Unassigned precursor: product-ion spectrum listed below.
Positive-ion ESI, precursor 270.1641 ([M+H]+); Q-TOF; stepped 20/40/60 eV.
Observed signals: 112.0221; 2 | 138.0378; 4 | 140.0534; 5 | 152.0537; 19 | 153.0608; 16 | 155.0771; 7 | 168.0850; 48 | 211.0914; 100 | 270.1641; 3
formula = C13H23N3OS
smiles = CCN(C)C(=O)NCCc1nc(C(C)(C)C)cs1
name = 1-[2-(4-tert-butyl-1,3-thiazol-2-yl)ethyl]-3-ethyl-3-methylurea
